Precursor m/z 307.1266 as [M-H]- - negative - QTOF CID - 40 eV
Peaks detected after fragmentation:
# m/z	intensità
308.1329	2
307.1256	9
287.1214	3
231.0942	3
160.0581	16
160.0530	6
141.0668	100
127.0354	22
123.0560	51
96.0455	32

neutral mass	308.1336
precursor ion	C16H17F2N2O2-
fragments	141.0668 C6H9N2O2-; 127.0354 C7H5F2-; 123.0560 C6H7N2O-; 96.0455 C5H6NO-
formula	C16H18F2N2O2
rdbe	8
groups	amide; lactam; benzene ring; aryl fluoride
smiles	N1C(=O)CCCC1C(=O)NC1CCCc2c(F)cc(F)cc21
